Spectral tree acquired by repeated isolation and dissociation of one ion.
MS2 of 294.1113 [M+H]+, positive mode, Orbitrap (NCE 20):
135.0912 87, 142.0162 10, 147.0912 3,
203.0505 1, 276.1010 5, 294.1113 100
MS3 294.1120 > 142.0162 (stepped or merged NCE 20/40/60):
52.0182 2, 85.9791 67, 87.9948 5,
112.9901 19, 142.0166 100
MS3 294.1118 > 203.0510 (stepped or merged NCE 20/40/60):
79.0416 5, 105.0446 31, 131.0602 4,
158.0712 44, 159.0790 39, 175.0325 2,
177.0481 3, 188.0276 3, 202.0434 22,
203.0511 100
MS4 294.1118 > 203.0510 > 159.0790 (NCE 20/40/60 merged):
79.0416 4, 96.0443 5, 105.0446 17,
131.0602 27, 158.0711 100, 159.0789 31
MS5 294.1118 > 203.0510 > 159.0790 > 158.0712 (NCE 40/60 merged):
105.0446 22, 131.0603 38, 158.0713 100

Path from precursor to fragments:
C13H17ClN5O+ -(C8H12N2O)-> C5H5ClN3+
FORMULA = C13H16ClN5O
SMILES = Cn1nccc1C1(O)CCN(c2ncncc2Cl)CC1
